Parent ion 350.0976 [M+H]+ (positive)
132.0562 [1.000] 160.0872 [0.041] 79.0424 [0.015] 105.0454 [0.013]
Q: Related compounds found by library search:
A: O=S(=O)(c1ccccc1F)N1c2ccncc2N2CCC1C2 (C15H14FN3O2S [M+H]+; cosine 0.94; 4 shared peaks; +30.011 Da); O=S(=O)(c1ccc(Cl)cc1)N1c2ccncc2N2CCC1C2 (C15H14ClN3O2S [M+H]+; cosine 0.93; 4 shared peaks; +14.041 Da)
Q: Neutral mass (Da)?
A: 349.0896
Q: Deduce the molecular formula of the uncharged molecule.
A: C16H16FN3O3S
Q: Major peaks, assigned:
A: 160.0872 C9H10N3+
Q: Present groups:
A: methoxy; sulfonamide; benzene ring; pyridine; pyrrolidine; aryl fluoride
Q: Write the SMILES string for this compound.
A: COc1ccc(S(=O)(=O)N2c3ccncc3N3CCC2C3)cc1F
Q: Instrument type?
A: Bruker timsTOF Pro 2
Q: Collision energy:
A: 60 eV
Q: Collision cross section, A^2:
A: 177.6
